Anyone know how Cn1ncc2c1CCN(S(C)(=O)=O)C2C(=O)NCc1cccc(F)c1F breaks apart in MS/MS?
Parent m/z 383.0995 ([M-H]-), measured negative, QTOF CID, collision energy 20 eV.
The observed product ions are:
63.9624 5 O2S-
78.9864 100 CH3O2S-
93.9953 2
214.0650 3 C8H12N3O2S-
305.1223 7 C15H15F2N4O-
383.1002 93 C16H17F2N4O3S-
